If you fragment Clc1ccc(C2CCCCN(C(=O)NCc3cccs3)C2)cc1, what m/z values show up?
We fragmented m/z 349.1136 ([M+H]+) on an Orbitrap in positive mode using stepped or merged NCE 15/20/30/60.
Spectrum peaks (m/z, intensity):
(236.084, 100)(C13H15ClNO+) (125.015, 29)(C7H6Cl+) (97.011, 19)(C5H5S+) (349.113, 15)(C18H22ClN2OS+) (265.110, 14)(C14H18ClN2O+)
(151.031, 6)(C9H8Cl+) (218.073, 5)(C13H13ClN+) (183.104, 5)(C13H13N+) (70.065, 5)(C4H8N+) (98.060, 4)(C5H8NO+)
(84.081, 3)(C5H10N+) (208.089, 3)(C12H15ClN+)
